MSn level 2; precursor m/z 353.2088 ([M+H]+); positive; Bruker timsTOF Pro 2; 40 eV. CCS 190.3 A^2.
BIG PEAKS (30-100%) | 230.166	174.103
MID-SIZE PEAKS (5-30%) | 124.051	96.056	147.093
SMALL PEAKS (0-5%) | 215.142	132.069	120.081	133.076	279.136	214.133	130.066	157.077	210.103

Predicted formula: C19H24N6O. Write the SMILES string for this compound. n1c[nH]c(CCC(=O)Nc2cc(C(C)(C)C)nn2-c2cccc(C)c2)n1.
